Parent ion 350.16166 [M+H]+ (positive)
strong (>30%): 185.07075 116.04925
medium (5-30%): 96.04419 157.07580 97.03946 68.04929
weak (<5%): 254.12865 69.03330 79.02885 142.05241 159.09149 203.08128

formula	C19H19N5O2
precursor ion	C19H20N5O2+
fragments	185.07075 C11H9N2O+, 157.07580 C10H9N2+, 96.04419 C5H6NO+
smiles	Cn1nc(-c2ccccc2)cc1C(=O)N1CCC(Oc2ccncn2)C1
instrument	Orbitrap ID-X
collision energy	NCE 60
